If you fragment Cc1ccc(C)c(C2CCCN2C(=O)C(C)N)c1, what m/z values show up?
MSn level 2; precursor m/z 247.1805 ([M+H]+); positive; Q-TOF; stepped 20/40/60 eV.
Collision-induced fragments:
m/z|height
159.1178|100
176.1439|90
129.0706|30
144.0940|23
247.1819|20
131.0861|14
119.0860|13
105.0704|12
Ion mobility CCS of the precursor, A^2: 158.4
